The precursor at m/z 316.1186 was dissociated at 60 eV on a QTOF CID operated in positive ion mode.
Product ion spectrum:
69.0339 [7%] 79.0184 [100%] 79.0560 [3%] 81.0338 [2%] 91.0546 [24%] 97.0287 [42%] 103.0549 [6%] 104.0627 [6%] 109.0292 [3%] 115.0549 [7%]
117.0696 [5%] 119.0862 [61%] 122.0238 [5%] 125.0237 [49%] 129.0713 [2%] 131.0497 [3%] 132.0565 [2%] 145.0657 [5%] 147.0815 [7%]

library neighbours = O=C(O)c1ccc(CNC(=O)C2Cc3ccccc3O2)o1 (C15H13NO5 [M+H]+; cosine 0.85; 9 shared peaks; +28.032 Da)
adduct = [M+H]+
formula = C17H17NO5
fragments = 147.0815 C10H11O+; 125.0237 C6H5O3+; 119.0862 C9H11+; 115.0549 C9H7+; 97.0287 C5H5O2+; 91.0546 C7H7+; 79.0184 C5H3O+; 69.0339 C4H5O+
rdbe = 10
smiles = Cc1cc2c(cc1C)OC(C(=O)NCc1ccc(C(=O)O)o1)C2
